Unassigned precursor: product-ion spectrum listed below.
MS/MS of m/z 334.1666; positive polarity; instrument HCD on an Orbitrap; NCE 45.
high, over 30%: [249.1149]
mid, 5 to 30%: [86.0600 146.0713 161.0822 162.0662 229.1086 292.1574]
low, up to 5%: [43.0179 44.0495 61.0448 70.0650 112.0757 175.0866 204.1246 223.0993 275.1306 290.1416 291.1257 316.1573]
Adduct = [M+H]+
Formula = C16H20FN5O2
Smiles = CC(=O)N1CCN(c2cc(-c3noc(C(C)(C)F)n3)ccn2)CC1
